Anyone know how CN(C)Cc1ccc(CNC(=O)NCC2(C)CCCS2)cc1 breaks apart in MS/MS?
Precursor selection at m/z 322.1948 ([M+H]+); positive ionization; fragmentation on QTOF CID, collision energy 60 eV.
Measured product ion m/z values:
tall, over 30%: 81.070 115.058
medium, 5 to 30%: 73.011 77.039 79.055 87.027 91.055 93.071
Ion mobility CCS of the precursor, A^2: 176.6
